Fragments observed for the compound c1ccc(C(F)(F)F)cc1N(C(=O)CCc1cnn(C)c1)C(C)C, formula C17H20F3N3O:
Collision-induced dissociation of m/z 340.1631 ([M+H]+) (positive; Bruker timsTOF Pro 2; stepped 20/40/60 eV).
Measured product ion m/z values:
95.060 / 100
340.163 / 74
298.116 / 7
137.071 / 6
109.076 / 5
162.053 / 2
278.110 / 2
CCS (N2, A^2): 182.5
